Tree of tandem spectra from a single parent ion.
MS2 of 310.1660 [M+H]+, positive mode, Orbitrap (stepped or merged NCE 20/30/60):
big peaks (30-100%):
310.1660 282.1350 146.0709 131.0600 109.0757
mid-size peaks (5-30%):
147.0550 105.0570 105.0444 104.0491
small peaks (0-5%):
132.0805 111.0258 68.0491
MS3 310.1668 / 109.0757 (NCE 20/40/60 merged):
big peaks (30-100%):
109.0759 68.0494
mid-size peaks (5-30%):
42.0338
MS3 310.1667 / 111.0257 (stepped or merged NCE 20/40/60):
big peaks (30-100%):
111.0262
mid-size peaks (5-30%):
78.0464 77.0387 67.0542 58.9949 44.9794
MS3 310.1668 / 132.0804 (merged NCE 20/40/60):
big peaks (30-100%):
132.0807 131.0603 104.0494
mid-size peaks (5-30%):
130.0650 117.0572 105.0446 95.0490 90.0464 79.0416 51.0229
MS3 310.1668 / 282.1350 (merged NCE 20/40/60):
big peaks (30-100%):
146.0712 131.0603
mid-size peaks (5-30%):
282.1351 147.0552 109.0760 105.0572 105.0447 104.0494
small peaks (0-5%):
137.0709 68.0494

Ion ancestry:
C17H20N5O+, minus C11H11N3O gives C6H9N2+
C17H20N5O+, minus C8H10N4O gives C9H10N+
C17H20N5O+, minus C2H4 gives C15H16N5O+
Question: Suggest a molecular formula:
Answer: C17H19N5O
Question: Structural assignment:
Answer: Cc1nn(C)cc1Cc1nc(C2(c3ccncc3)CCC2)no1
